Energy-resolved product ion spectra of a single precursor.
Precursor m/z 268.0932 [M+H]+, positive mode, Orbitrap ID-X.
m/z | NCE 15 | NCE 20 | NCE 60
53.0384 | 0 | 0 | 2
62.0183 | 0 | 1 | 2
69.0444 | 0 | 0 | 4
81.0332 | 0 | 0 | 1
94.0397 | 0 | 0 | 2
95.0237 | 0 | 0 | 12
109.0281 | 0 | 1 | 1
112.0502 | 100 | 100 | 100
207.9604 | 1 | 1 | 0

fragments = 112.0502 C4H6N3O+; 95.0237 C4H3N2O+
formula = C11H13N3O5
smiles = c1(=O)nc(N)ccn1C1OC(CO)C(O)(C#C)C1O
name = ethynylcytidine
